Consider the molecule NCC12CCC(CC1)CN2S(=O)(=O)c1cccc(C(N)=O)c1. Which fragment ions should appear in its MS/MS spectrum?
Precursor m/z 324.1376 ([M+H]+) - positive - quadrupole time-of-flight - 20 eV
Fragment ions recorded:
95.086  3 "C7H11+"
107.086  14 "C8H11+"
124.113  27 "C8H14N+"
184.006  10 "C7H6NO3S+"
201.033  9 "C7H9N2O3S+"
213.033  97 "C8H9N2O3S+"
215.032  9
307.111  43 "C15H19N2O3S+"
324.138  100 "C15H22N3O3S+"
